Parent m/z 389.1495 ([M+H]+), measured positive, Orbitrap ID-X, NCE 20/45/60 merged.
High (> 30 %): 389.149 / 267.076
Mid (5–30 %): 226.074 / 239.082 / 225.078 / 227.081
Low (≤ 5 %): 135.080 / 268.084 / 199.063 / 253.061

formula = C23H20N2O4
precursor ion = C23H21N2O4+
fragments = 267.076 C15H11N2O3+; 239.082 C14H11N2O2+; 227.081 C13H11N2O2+; 226.074 C13H10N2O2+; 225.078 C14H11NO2+; 135.080 C9H11O+
smiles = CCc1ccc(OCC(=O)Nc2ccc(-c3nc4ccccc4o3)c(O)c2)cc1
